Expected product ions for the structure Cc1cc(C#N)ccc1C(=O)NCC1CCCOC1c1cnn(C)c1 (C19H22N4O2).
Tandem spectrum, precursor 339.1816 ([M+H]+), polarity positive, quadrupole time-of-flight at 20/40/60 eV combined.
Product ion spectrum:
strong (>30%): 95.0611 [C5H7N2+] 135.0923 [C8H11N2+] 167.1186 [C9H15N2O+] 179.1189 [C10H15N2O+]
medium (5-30%): 83.0606 [C4H7N2+] 94.0653 [C6H8N+] 97.0652 [C6H9O+] 108.0809 [C7H10N+] 109.0783 116.0499 [C8H6N+] 119.0606 [C7H7N2+] 120.0683 [C7H8N2+] 144.0453 [C9H6NO+] 161.1079 [C10H13N2+] 339.1813 [C19H23N4O2+]
weak (<5%): 121.0761 [C7H9N2+]
Ion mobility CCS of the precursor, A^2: 192.4
